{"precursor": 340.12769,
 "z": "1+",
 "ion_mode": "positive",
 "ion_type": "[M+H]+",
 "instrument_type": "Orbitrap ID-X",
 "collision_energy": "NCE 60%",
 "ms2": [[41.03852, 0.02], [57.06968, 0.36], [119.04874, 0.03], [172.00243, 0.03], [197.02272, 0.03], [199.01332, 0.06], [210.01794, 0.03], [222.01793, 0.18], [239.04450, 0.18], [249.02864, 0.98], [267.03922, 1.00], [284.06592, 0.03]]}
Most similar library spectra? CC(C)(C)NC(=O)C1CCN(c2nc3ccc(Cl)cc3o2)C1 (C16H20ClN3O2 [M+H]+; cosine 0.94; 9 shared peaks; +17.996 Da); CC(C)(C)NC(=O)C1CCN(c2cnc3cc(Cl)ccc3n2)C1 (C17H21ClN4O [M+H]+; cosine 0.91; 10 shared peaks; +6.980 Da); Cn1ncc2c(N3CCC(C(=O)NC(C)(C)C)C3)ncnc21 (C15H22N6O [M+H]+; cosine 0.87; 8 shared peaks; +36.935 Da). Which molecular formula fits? C16H19F2N3OS. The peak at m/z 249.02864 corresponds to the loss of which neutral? C4H13NO. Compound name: N-tert-butyl-1-(4,6-difluoro-1,3-benzothiazol-2-yl)pyrrolidine-3-carboxamide. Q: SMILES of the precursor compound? C1C(C(=O)NC(C)(C)C)CCN1c1nc2c(F)cc(F)cc2s1.
